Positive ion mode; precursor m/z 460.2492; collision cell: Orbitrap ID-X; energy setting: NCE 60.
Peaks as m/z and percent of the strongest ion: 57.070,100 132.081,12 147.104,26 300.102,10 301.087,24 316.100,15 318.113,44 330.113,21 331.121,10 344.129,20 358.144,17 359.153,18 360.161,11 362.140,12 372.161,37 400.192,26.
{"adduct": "[M+H]+", "formula": "C29H33NO4", "smiles": "CC(C)(C)c1cc(-c2cc(-c3ccc(C(=O)O)cc3)ccc2OCCO)ccc1N1CCCC1", "name": "Trifarotene"}
